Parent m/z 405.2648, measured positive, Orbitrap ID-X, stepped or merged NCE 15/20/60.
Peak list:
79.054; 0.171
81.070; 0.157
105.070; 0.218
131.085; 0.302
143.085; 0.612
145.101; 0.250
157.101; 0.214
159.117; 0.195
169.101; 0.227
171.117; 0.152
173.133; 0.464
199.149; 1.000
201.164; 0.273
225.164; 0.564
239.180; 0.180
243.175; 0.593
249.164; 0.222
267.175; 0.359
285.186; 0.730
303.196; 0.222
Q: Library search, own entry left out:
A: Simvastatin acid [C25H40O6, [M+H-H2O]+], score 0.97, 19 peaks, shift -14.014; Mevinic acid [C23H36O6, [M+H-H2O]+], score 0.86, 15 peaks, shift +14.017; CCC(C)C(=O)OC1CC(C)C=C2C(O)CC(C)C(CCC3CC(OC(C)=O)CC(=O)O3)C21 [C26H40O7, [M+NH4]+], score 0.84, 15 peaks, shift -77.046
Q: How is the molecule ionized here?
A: [M+H]+
Q: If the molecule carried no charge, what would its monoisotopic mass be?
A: 404.2563
Q: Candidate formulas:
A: C17H33F5N4O (+0.2 ppm), C15H30F2N10O (+0.8 ppm), C17H36N6O3S (+1.4 ppm), C12H31F3N10O2 (-2.1 ppm), C24H36O5 (+3.1 ppm); 21 CHNOPSFCl formulas within 5 ppm
Q: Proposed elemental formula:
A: C24H36O5
Q: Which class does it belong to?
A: Lactones / Delta valerolactones
Q: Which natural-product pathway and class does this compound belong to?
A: Polyketides > Cyclic polyketides
Q: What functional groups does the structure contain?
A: ester, lactone, alcohol
Q: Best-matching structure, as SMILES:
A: CCC(C)C(=O)OC1CC(C)C=C2C=CC(C)C(CCC3CC(O)CC(=O)O3)C21
Q: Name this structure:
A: lovastatin
Q: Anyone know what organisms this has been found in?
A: Aspergillus terreus, Monascus ruber, Monascus purpureus and others
